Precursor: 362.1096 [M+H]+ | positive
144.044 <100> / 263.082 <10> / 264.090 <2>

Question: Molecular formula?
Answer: C18H14F3N3O2
Question: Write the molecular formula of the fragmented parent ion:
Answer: C18H15F3N3O2+
Question: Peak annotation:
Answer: 263.082 C16H11N2O2+; 144.044 C9H6NO+
Question: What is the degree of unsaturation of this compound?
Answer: 12
Question: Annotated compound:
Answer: N-{2-[(2,2,2-trifluoroethyl)carbamoyl]phenyl}-1H-indole-6-carboxamide
Question: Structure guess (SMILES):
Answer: C(=O)(Nc1ccccc1C(=O)NCC(F)(F)F)c1ccc2cc[nH]c2c1
Question: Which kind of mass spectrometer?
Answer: Bruker timsTOF Pro 2
Question: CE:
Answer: 20 eV
Question: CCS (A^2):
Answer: 257.7
